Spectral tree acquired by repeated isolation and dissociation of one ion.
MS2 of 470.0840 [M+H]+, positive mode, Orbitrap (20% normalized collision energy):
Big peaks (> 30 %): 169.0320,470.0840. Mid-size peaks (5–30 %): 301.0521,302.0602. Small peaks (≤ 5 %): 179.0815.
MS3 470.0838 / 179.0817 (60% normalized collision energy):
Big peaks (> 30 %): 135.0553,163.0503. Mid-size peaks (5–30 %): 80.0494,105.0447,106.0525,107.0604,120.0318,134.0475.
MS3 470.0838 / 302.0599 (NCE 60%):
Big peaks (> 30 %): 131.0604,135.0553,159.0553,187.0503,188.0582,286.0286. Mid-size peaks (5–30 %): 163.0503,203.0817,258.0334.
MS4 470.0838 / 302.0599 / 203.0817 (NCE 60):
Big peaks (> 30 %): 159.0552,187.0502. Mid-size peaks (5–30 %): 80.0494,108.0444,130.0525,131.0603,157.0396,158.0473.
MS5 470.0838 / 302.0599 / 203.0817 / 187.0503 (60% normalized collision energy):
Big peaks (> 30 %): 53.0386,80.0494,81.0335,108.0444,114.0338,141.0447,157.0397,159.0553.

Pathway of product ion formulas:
C22H20N3O5S2+, minus C13H9NO3S2 gives C9H11N2O2+
Q: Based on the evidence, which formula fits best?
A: C22H19N3O5S2
Q: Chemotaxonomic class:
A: Benzimidazoles
Q: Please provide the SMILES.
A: COc1cc2ncn(-c3cc(OCc4ccccc4S(C)(=O)=O)c(C#N)s3)c2cc1OC
